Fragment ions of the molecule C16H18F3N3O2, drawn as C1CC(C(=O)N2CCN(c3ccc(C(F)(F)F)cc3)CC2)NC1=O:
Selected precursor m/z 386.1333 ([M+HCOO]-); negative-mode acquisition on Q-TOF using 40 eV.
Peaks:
160.0384[999],200.0703[303],153.0662[301],200.0665[251],312.1288[198],180.0628[161],158.0373[93],163.0651[76],94.0318[66],136.0400[64],271.0738[60],229.0931[55],82.0285[53],312.1338[53],340.1327[53],312.1373[52],341.1308[52],312.1494[52],173.0594[47],271.0690[41]
CCS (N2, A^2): 191.7
